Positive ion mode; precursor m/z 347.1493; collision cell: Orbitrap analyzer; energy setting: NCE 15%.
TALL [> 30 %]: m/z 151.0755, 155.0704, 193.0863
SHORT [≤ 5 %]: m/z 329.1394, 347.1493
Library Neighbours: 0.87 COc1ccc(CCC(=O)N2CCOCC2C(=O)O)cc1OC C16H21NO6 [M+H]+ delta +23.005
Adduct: [M+H]+
Formula: C19H22O6
Fragments: 193.0863 C11H13O3+; 155.0704 C8H11O3+; 151.0755 C9H11O2+
Class: Phenylpropanoids and polyketides > Linear 1,3-diarylpropanoids > Chalcones and dihydrochalcones
Np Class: Shikimates and Phenylpropanoids / Flavonoids
Name: 3-(3,4-dimethoxyphenyl)-1-(2-hydroxy-4,6-dimethoxyphenyl)propan-1-one
Smiles: COc1cc(CCC(=O)c2c(O)cc(OC)cc2OC)ccc1OC
Reported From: Garcinia nervosa
